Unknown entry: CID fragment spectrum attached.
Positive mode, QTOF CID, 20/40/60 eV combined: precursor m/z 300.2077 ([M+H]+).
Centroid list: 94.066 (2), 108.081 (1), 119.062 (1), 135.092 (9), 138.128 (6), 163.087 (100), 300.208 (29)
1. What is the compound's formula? C18H25N3O
2. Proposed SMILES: Cc1cc(C)c(NC(=O)N2C3CCC2CC2(CC2)C3)c(C)n1
